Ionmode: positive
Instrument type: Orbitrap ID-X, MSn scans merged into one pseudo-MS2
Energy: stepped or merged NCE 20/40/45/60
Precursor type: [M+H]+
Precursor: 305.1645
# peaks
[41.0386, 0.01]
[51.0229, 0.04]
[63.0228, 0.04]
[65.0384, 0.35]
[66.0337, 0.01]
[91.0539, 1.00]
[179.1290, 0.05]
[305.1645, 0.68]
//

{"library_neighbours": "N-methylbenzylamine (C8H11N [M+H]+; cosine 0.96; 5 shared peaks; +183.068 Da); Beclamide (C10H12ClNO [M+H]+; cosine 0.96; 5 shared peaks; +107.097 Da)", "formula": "C20H20N2O", "precursor_ion": "C20H21N2O+", "fragments": "91.0539 C7H7+", "diagnostic_ions": "91.0539 = benzyl/tropylium", "smiles": "Cc1cc(NCc2ccccc2)cc(=O)n1Cc1ccccc1"}
